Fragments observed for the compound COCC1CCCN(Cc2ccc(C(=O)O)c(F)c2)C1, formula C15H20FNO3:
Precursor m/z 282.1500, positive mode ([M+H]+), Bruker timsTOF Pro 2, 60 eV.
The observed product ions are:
strong (>30%): 77.040 125.041 [C7H6FO+]
medium (5-30%): 105.035 153.035 [C8H6FO2+]
weak (<5%): 83.030 96.082 [C6H10N+] 109.046 [C7H6F+] 114.092 [C6H12NO+]
